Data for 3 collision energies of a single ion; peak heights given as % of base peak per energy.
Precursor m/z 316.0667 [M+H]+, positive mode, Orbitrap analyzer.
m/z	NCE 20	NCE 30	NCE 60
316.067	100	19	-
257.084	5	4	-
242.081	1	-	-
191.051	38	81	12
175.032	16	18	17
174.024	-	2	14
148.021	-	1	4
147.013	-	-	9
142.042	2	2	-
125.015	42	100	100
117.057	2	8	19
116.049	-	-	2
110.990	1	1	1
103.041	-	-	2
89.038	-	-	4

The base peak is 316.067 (C16H15ClN3S+) when the collision energy is low and 125.015 (C7H6Cl+) when it is high.
- Fragment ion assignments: 191.051 C9H9N3S+, 175.032 C9H7N2S+, 174.024 C9H6N2S+, 125.015 C7H6Cl+
- Which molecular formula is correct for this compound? C16H14ClN3S
- Suggested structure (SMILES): Nn1cc(-c2ccccc2)nc1SCc1ccccc1Cl
